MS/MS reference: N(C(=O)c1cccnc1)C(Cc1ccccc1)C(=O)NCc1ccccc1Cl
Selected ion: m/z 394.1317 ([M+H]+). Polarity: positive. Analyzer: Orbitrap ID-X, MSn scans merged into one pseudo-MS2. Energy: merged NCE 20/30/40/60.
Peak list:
51.0229 17
78.0337 72 C5H4N+
79.0415 47 C5H5N+
80.0493 15 C5H6N+
89.0385 8 C7H5+
106.0285 92 C6H4NO+
125.0151 32 C7H6Cl+
134.0473 31
142.0417 29 C7H9ClN+
196.0756 8
225.1023 100 C14H13N2O+
253.0972 20 C15H13N2O2+
